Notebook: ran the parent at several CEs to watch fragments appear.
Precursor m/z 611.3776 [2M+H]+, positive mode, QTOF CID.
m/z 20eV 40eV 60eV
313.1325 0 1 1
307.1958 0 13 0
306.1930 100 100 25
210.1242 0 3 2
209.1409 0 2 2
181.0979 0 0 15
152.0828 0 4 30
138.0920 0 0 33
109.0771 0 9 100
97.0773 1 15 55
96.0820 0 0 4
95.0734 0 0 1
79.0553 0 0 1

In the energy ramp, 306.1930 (C15H24N5O2+) starts as the base peak and 109.0771 (C6H9N2+) ends as it.
Which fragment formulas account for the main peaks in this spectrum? 306.1930 C15H24N5O2+; 181.0979 C9H13N2O2+; 152.0828 C7H10N3O+; 138.0920 C8H12NO+; 109.0771 C6H9N2+; 97.0773 C5H9N2+. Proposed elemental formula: C15H23N5O2. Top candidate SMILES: CCC(NC(=O)NCc1c(C)n[nH]c1C)c1c(C)noc1C. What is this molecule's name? 1-[1-(3,5-dimethyl-1,2-oxazol-4-yl)propyl]-3-[(3,5-dimethyl-1H-pyrazol-4-yl)methyl]urea.
